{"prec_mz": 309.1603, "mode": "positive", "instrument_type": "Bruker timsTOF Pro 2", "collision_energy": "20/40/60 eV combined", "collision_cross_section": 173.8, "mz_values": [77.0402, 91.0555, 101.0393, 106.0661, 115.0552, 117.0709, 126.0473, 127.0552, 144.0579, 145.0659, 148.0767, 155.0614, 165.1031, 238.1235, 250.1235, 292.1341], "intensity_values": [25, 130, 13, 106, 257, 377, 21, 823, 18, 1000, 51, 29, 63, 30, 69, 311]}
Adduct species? [M+H]+. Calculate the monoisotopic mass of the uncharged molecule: 308.1525. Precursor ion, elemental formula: C19H21N2O2+. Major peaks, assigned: 292.1341 C19H18NO2+; 250.1235 C17H16NO+; 145.0659 C10H9O+; 127.0552 C10H7+; 117.0709 C9H9+; 115.0552 C9H7+; 106.0661 C7H8N+; 91.0555 C7H7+. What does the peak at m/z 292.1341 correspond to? C19H18NO2+. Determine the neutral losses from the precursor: H3N (ammonia) to 292.1341. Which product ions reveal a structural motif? 91.0555 = benzyl/tropylium. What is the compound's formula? C19H20N2O2. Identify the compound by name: 3-[N-phenyl-1-(2-phenylcyclopropyl)formamido]propanamide. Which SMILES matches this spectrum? NC(=O)CCN(C(=O)C1CC1c1ccccc1)c1ccccc1.
